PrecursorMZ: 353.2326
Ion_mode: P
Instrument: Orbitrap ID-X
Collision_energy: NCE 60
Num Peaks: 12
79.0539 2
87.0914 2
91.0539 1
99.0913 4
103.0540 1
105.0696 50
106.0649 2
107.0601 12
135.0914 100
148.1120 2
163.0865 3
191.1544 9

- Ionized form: [M+H]+
- Neutral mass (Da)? 352.2263
- Propose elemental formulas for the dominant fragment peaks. 191.1544 C12H19N2+, 163.0865 C9H11N2O+, 135.0914 C8H11N2+, 107.0601 C6H7N2+, 105.0696 C8H9+, 99.0913 C5H11N2+
- Lost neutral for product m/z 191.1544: C9H10N2O
- What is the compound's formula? C21H28N4O
- Which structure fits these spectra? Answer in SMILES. O=C(Cc1cnn2c1CCCC2)N1CCN(CCc2ccccc2)CC1
- Compound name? 1-[4-(2-phenylethyl)piperazin-1-yl]-2-{4H,5H,6H,7H-pyrazolo[1,5-a]pyridin-3-yl}ethan-1-one
